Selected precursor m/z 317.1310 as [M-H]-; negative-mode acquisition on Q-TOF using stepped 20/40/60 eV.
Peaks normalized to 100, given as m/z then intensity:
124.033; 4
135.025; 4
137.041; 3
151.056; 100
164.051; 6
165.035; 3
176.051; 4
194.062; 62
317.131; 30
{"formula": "C17H19FN2O3", "smiles": "CCc1noc(C)c1CNC(=O)C1COc2ccc(F)cc2C1", "name": "N-[(3-ethyl-5-methyl-1,2-oxazol-4-yl)methyl]-6-fluoro-3,4-dihydro-2H-1-benzopyran-3-carboxamide"}
